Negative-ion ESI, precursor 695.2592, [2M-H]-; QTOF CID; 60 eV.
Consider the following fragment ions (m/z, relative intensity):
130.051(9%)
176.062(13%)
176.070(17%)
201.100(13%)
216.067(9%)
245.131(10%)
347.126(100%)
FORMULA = C17H20N2O6
SMILES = O=C(O)C1CN(C(=O)COc2cccc(N3CCCC3=O)c2)CCO1
